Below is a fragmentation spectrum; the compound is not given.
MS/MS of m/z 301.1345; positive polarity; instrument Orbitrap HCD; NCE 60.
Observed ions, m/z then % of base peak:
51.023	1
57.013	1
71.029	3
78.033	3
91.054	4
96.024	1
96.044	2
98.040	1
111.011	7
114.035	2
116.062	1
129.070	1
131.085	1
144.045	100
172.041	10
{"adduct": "[M+H]+", "formula": "C17H17FN2O2", "smiles": "N1(C(=O)c2ncc(OC)cc2F)CCC(c2ccccc2)C1", "name": "3-fluoro-5-methoxy-2-(3-phenylpyrrolidine-1-carbonyl)pyridine"}
